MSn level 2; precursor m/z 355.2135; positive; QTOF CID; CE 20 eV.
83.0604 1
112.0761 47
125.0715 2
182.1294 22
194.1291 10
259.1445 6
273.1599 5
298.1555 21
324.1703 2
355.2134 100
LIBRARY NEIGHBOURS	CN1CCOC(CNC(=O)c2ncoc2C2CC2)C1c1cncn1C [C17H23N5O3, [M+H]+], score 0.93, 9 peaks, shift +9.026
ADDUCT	[M+H]+
CANDIDATE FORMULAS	C12H28ClFN8O (+1.0 ppm), C20H26N4O2 (+1.8 ppm), C20H34OS2 (+3.2 ppm), C12H30N6O4S (+3.7 ppm), C18H25F3N4 (+8.7 ppm); 41 CHNOPSFCl formulas within 10 ppm
FORMULA	C20H26N4O2
SMILES	CN1CCOC(CNC(=O)C2(c3ccccc3)CC2)C1c1cncn1C
